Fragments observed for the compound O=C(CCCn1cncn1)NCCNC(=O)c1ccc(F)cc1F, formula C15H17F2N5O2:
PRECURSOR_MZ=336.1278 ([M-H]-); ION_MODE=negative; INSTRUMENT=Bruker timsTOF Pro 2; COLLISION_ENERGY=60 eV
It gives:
<5% | 113.023
5-30% | 68.025 [C2H2N3-]; 73.008 [C6H-]; 113.020 [C6H3F2-]
>30% | 93.015 [C6H2F-]
